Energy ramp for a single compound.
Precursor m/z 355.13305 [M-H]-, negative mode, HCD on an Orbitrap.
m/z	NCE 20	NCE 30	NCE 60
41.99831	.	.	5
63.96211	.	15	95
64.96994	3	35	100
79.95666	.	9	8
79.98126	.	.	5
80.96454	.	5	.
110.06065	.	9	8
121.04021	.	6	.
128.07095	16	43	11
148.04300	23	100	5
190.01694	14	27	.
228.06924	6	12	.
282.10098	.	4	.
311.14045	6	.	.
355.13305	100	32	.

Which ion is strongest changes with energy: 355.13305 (C16H23N2O5S-) at the low end, 64.96994 (HO2S-) at the high end.
{"fragments": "228.06924 C10H14NO3S-, 190.01694 C6H8NO4S-, 148.04300 C5H10NO2S-, 128.07095 C6H10NO2-, 64.96994 HO2S-, 63.96211 O2S-", "formula": "C16H24N2O5S", "smiles": "COCCN(Cc1ccccc1)S(=O)(=O)N1CCC(C(=O)O)CC1"}
